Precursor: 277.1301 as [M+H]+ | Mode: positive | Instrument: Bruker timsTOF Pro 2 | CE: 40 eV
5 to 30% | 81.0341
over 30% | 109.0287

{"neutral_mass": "276.1222", "candidate_formulas": "C13H16N4O3 (+2.1 ppm), C12H21ClN2O3 (-4.5 ppm), C11H13FN8 (-6.9 ppm); 16 CHNOPSFCl formulas within 10 ppm", "formula": "C13H16N4O3", "groups": "amide; morpholine; furan", "smiles": "Cc1cc(C(=O)N2CCOC(Cn3ccnn3)C2)co1"}
